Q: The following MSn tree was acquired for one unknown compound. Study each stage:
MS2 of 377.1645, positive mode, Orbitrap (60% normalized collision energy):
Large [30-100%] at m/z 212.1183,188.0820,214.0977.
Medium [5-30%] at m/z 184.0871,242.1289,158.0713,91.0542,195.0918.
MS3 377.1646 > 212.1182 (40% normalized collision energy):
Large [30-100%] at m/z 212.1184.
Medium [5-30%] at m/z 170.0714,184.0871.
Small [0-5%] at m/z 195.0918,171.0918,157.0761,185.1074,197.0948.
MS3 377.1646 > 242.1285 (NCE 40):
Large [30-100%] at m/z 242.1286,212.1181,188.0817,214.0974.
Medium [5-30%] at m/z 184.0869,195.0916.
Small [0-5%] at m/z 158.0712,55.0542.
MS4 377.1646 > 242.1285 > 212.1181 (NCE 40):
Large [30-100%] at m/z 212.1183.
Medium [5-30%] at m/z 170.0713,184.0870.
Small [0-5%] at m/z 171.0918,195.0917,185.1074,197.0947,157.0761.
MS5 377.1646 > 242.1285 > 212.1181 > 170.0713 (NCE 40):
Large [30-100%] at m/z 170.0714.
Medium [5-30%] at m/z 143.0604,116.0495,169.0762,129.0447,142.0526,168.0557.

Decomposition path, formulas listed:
C18H25N4O3S+ -(C5H11NO3S)-> C13H14N3+
C18H25N4O3S+ -(C4H9NO2S)-> C14H16N3O+ -(CH2O)-> C13H14N3+ -(C3H6)-> C10H8N3+
{"adduct": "[M+H]+", "formula": "C18H24N4O3S", "smiles": "CN(C1CCCN(c2nc3c(cc2C#N)COCC3)C1)S(=O)(=O)C1CC1"}
